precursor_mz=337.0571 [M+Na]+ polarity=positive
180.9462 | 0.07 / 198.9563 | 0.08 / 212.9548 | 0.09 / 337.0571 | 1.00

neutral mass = 314.0683
formula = C14H11ClN6O
instrument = Orbitrap ID-X
collision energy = NCE 20
